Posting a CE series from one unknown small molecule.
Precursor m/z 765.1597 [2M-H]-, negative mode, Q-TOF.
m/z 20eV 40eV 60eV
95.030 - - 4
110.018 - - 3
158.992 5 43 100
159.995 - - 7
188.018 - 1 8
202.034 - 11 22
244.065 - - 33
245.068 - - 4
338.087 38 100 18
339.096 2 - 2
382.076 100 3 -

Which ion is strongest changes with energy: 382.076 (C17H17FNO6S-) at the low end, 158.992 (C6H4FO2S-) at the high end.
FRAGMENTS	382.076 C17H17FNO6S-, 338.087 C16H17FNO4S-, 244.065 C10H14NO4S-, 202.034 C8H9FNO2S-, 158.992 C6H4FO2S-
FORMULA	C17H18FNO6S
NAME	5-{[(2,3-dimethoxyphenyl)methyl](methyl)sulfamoyl}-2-fluorobenzoic acid
SMILES	COc1cccc(CN(C)S(=O)(=O)c2ccc(F)c(C(=O)O)c2)c1OC
